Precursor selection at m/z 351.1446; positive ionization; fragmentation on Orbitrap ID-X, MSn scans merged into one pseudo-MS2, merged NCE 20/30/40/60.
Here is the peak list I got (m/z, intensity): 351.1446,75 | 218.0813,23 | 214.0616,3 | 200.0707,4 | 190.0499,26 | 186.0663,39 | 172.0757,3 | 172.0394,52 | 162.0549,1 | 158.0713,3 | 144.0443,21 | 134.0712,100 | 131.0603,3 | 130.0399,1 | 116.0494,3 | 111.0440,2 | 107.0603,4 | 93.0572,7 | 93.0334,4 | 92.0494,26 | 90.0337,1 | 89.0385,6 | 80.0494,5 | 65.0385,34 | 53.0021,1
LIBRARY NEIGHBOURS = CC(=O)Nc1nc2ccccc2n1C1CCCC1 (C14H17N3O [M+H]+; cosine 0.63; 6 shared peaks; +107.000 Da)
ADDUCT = [M+H]+
FORMULA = C19H18N4O3
GROUPS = amide, benzene ring, imidazole
SMILES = CCOc1ccccc1NC(=O)C1CC(=O)n2c(nc3ccccc32)N1
